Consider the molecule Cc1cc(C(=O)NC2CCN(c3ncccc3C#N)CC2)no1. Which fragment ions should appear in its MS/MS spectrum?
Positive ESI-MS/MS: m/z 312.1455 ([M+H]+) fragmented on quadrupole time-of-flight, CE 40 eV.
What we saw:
	103.0292 6 (C6H3N2+)
	105.0451 9 (C6H5N2+)
	110.0239 5 (C5H4NO2+)
	132.0563 100 (C7H6N3+)
	158.0721 28 (C9H8N3+)
	169.0768 8 (C11H9N2+)
	170.0760 3
	186.1036 17 (C11H12N3+)
CCS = 171.1
